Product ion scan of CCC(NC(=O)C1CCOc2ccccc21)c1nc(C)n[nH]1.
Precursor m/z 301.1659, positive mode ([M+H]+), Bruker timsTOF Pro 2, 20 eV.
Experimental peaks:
S above 30% of base peak: [301.167, 141.114, 124.087]
M 5-30%: [133.065]
W below 5%: [283.156]
Ion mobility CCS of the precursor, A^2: 172.2
